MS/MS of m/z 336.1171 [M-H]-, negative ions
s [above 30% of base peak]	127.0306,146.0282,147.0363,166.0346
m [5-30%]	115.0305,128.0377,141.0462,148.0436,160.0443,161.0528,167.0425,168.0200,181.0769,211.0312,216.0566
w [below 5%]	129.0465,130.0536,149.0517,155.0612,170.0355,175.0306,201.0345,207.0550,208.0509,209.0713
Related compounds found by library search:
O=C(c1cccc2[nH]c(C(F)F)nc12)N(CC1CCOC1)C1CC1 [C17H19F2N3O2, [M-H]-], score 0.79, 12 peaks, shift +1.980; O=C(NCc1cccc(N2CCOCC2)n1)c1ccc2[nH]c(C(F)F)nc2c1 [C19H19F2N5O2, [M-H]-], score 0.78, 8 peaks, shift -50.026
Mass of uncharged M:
337.1238
So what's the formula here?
C16H17F2N3O3
Substructures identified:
amide; benzene ring; morpholine; imidazole
Structure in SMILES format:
O=C(c1cccc2[nH]c(C(F)F)nc12)N1CCOC2(CCOC2)C1
MS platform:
Bruker timsTOF Pro 2
Energy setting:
60 eV
CCS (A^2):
171.6
